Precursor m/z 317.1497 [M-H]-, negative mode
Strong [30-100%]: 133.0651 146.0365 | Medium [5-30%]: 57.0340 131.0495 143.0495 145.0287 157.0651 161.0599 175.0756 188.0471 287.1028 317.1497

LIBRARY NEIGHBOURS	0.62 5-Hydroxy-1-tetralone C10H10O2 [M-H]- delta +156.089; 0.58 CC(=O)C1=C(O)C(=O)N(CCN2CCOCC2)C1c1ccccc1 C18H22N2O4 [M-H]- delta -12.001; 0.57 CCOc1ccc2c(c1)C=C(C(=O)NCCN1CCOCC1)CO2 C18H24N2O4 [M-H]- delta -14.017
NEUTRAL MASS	318.1580
FORMULA	C17H22N2O4
FRAGMENTS	146.0365 C9H6O2-, 145.0287 C9H5O2-, 133.0651 C9H9O-
SMILES	COc1ccccc1C1C(C(C)=O)=C(O)C(=O)N1CCN(C)C
INSTRUMENT	Orbitrap ID-X
COLLISION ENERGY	NCE 45%
